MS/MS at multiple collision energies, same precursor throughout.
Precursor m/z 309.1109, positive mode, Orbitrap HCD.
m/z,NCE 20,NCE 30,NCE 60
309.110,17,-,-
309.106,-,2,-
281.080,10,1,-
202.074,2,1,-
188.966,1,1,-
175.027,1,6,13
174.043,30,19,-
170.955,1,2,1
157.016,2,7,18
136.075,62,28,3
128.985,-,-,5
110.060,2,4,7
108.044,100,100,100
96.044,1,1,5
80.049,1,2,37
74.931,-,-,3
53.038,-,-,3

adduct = [M+H]+
fragments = 281.080 C12H14ClN4O2+, 174.043 C6H9ClN3O+, 157.016 C6H6ClN2O+, 136.075 C8H10NO+, 108.044 C6H6NO+, 80.049 C5H6N+
formula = C14H17ClN4O2
smiles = C(=O)(NCc1cccnc1OCC)c1nn(CC)cc1Cl
name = 4-CHLORO-N-[(2-ETHOXYPYRIDIN-3-YL)METHYL]-1-ETHYL-1H-PYRAZOLE-3-CARBOXAMIDE
